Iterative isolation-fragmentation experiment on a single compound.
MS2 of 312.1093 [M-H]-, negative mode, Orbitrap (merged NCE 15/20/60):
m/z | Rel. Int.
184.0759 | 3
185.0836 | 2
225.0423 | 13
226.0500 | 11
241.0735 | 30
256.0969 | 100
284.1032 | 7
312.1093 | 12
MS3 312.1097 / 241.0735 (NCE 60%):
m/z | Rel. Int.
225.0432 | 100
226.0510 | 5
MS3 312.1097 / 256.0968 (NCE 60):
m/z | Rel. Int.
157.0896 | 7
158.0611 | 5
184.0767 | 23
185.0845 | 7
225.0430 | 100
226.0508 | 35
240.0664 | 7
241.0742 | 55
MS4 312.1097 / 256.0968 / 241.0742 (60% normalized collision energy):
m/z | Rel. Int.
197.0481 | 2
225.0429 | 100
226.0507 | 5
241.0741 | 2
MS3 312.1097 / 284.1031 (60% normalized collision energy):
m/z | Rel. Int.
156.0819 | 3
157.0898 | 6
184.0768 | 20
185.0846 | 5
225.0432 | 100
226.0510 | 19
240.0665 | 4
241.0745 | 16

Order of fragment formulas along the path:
C15H14N5O3-, minus N2 gives C15H14N3O3-
MolecularFormula: C15H15N5O3. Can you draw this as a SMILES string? Oc1c(C(=O)c2nn[nH]n2)c(=O)n(C)c2ccc(C(C)C)cc12.
